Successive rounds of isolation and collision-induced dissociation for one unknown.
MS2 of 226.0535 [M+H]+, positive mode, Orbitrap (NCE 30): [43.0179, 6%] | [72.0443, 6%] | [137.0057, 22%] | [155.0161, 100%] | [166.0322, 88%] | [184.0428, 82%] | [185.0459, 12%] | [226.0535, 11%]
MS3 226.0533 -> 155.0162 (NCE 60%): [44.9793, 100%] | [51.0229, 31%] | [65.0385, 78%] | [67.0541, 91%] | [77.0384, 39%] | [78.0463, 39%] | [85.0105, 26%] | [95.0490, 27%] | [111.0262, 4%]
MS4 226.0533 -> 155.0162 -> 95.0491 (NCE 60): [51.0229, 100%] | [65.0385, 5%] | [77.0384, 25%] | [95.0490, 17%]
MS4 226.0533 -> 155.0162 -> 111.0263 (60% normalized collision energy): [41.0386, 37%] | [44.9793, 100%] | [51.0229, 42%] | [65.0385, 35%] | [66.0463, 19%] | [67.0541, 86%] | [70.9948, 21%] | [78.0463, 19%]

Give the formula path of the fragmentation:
C10H12NO3S+ -(C3H5NO)-> C7H7O2S+ -(COS)-> C6H7O+
C10H12NO3S+ -(C3H5NO)-> C7H7O2S+ -(CO2)-> C6H7S+
What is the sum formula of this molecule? C10H11NO3S
Structure, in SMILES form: C1Cc2sc(C(=O)O)cc2CN1C(C)=O
